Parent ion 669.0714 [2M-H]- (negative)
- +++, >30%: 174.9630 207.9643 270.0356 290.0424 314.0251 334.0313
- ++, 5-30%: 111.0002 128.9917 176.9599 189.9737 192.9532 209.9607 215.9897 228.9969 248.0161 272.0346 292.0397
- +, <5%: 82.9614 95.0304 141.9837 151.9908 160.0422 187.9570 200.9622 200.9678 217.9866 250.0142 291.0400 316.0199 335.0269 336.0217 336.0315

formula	C13H15ClFNO4S
precursor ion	C26H29Cl2F2N2O8S2-
fragments	290.0424 C12H14ClFNO2S-, 207.9643 C6H4ClFNO2S-, 192.9532 C6H3ClFO2S-
groups	carboxylic acid, sulfonamide, benzene ring, pyrrolidine, aryl fluoride, aryl chloride
smiles	N1(S(=O)(=O)c2cccc(Cl)c2F)CCCC1CCC(=O)O
name	3-[1-(3-chloro-2-fluorobenzenesulfonyl)pyrrolidin-2-yl]propanoic acid
instrument	Bruker timsTOF Pro 2
collision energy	60 eV
ccs	230.6
